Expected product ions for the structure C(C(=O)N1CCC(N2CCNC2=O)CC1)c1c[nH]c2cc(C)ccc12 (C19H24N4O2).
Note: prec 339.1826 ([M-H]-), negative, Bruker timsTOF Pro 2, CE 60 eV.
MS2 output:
171.0690 / 0.14 | 170.0614 / 0.05 [C11H8NO-] | 157.0765 / 0.03 [C10H9N2-] | 144.0880 / 0.15 | 144.0823 / 1.00 [C10H10N-] | 142.0670 / 0.84 [C10H8N-] | 85.0403 / 0.82 [C3H5N2O-] | 80.0505 / 0.06 [C5H6N-]
